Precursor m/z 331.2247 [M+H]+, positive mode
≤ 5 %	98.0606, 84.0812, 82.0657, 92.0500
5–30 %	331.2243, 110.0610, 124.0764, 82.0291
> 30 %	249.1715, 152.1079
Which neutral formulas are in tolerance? C17H26N6O (+1.9 ppm), C16H30F4O2 (-2.3 ppm), C19H35ClS (+7.9 ppm); 17 CHNOPSFCl formulas within 10 ppm. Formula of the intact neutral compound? C17H26N6O. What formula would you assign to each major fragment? 249.1715 C13H21N4O+, 152.1079 C9H14NO+, 124.0764 C7H10NO+, 110.0610 C6H8NO+, 82.0291 C4H4NO+. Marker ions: 84.0812 = tetrahydropyridinium (piperidine type). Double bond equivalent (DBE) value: 8. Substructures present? amide; piperidine; imidazole. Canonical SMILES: Cc1nc(C)n(C2CCCN(C(=O)CCCn3ccnc3C)C2)n1. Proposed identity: 1-[3-(3,5-dimethyl-1H-1,2,4-triazol-1-yl)piperidin-1-yl]-4-(2-methyl-1H-imidazol-1-yl)butan-1-one. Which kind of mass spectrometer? Bruker timsTOF Pro 2. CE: stepped 20/40/60 eV. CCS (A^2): 168.8.
